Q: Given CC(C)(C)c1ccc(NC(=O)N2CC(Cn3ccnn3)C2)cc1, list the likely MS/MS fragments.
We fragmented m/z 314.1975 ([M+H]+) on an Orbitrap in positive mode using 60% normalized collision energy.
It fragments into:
strong (>30%): 134.0961
medium (5-30%): 56.0492 57.0696 70.0648 106.0648 160.0755 162.1275 165.0769
